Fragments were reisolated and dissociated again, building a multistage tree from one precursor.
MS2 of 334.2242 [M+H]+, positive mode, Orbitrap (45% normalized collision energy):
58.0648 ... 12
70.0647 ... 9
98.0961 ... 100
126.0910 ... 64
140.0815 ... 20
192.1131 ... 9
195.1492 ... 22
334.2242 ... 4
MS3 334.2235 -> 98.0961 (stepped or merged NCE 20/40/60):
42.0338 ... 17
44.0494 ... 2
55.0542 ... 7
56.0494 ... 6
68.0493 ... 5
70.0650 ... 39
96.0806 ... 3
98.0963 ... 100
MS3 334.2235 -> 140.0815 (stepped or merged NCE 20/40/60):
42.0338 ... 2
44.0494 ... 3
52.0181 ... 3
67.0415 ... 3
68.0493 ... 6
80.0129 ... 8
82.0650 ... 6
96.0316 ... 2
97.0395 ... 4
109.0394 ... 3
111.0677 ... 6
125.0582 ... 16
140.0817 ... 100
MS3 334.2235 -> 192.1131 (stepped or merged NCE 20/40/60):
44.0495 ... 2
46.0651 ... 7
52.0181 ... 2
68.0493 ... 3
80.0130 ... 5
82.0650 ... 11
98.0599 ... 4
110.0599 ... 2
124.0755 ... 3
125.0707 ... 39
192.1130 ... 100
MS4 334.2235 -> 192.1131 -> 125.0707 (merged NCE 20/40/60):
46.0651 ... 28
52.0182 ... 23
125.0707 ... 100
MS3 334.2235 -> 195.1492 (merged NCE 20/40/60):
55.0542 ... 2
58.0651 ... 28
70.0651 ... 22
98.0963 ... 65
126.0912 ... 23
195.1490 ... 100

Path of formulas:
C17H28N5O2+ -(C11H16N4O2)-> C6H12N+
C17H28N5O2+ -(C11H18N2O)-> C6H10N3O+
C17H28N5O2+ -(C7H14N2O)-> C10H14N3O+ -(C4H5N)-> C6H9N2O+
C17H28N5O2+ -(C6H9N3O)-> C11H19N2O+
1. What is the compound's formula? C17H27N5O2
2. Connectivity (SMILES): CN1CCCC(C(=O)N2CCC(Oc3ccc(N(C)C)nn3)C2)C1
